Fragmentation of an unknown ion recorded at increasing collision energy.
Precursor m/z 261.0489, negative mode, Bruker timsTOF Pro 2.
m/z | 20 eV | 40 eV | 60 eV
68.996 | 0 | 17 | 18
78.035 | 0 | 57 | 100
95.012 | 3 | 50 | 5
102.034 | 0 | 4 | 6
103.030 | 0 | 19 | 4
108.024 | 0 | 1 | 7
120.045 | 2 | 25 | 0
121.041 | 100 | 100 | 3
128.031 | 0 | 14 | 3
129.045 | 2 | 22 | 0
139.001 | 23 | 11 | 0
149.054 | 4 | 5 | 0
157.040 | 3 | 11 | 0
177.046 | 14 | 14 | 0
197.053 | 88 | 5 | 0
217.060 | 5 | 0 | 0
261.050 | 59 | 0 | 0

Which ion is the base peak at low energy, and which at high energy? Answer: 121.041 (C6H5N2O-) and 78.035 (C5H4N-), respectively.
ADDUCT: [M-H]-
FORMULA: C10H9F3N2O3
SMILES: c1cc(C(=O)NC(CC(=O)O)C(F)(F)F)ccn1
